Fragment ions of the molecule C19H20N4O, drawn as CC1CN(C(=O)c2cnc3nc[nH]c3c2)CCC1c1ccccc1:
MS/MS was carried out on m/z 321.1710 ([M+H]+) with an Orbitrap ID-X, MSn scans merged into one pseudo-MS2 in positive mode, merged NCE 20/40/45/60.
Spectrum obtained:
ions <- data.frame(moz = c(64.0181, 65.0385, 66.0338, 76.0181, 91.0290, 91.0541, 93.0447, 118.0399, 120.0556, 121.0396, 136.0505, 146.0348, 146.0460, 148.0504, 174.1278, 321.1711),
  int = c(41, 12, 12, 9, 11, 31, 30, 42, 78, 10, 51, 38, 8, 100, 16, 83),
  assignment = c("C4H2N+", "C5H5+", "C4H4N+", NA, NA, "C7H7+", NA, "C6H4N3+", "C6H6N3+", NA, NA, "C7H4N3O+", NA, "C7H6N3O+", "C12H16N+", "C19H21N4O+"))
